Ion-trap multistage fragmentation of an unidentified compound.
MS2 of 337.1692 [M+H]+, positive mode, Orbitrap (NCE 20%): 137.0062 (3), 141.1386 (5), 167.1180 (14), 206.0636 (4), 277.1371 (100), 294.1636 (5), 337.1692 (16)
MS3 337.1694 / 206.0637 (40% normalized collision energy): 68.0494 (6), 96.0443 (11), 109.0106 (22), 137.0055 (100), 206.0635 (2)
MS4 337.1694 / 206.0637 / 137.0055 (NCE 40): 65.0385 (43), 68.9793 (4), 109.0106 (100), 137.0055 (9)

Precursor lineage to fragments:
C16H25N4O2S+, minus C5H13N3O gives C11H12NOS+, minus C4H7N gives C7H5OS+
What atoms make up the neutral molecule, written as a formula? C16H24N4O2S
Translate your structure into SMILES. NC(=O)NC(CC(=O)N1CCC(N2CCCC2)C1)c1cccs1
Which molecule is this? (3-{[1,3'-bipyrrolidin]-1'-yl}-3-oxo-1-(thiophen-2-yl)propyl)urea
